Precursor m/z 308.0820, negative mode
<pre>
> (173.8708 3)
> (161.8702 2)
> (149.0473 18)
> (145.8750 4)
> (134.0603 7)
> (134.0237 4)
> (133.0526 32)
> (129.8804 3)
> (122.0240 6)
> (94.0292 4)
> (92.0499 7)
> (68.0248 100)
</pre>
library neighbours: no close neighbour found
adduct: [M-H]-
candidate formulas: C12H15N5O3S (-0.9 ppm), C10H9F2N9O (-1.7 ppm), C14H16ClN3O3 (+4.1 ppm); 26 CHNOPSFCl formulas within 5 ppm
formula: C12H15N5O3S
precursor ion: C12H14N5O3S-
smiles: CC(=O)Nc1ccc(S(=O)(=O)NCCn2cncn2)cc1
instrument: Orbitrap ID-X
collision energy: 60% (normalized)
